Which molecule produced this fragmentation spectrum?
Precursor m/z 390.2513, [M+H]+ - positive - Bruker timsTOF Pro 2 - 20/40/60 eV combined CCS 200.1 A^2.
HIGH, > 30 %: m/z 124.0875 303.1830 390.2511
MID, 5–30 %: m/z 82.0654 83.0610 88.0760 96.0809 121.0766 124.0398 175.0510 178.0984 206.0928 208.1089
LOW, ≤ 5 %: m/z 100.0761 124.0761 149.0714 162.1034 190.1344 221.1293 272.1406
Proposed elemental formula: C20H31N5O3. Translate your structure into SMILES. C1(c2nccn2C)C(C(=O)N2CCC(C)(N3CCOCC3)CC2)CC(=O)N1C.
